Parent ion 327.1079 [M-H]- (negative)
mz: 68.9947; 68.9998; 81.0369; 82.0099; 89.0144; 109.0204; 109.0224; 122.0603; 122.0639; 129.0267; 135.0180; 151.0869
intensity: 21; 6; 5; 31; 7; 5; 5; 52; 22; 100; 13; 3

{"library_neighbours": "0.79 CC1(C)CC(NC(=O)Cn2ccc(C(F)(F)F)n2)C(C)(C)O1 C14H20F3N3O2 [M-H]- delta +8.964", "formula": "C14H15F3N4O2", "precursor_ion": "C14H14F3N4O2-", "fragments": "129.0267 C5H3F2N2-, 122.0603 C7H8NO-, 68.9947 CF3-", "smiles": "[nH]1c(C)cc(C)c(CNC(=O)Cn2ccc(C(F)(F)F)n2)c1=O", "name": "N-[(4,6-dimethyl-2-oxo-1,2-dihydropyridin-3-yl)methyl]-2-[3-(trifluoromethyl)-1H-pyrazol-1-yl]acetamide", "instrument": "Bruker timsTOF Pro 2", "collision_energy": "60 eV", "ccs": "176.0"}
